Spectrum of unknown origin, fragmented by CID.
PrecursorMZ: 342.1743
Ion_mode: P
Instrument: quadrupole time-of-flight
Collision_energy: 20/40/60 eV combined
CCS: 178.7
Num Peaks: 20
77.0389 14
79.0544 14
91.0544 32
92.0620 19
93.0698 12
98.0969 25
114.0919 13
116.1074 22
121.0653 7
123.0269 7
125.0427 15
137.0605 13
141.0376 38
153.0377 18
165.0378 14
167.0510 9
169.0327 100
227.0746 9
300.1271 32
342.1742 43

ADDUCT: [M+H]+
NEUTRAL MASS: 341.1661
PRECURSOR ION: C17H28NO4S+
FRAGMENTS: 169.0327 C8H9O2S+, 141.0376 C7H9OS+, 91.0544 C7H7+
DIAGNOSTIC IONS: 77.0389 = phenyl
FORMULA: C17H27NO4S
RDBE: 5
GROUPS: sulfonamide; benzene ring; morpholine
SMILES: CCCOc1cc(C)c(C)cc1S(=O)(=O)N1CC(C)OC(C)C1
NAME: 4-(4,5-dimethyl-2-propoxybenzenesulfonyl)-2,6-dimethylmorpholine
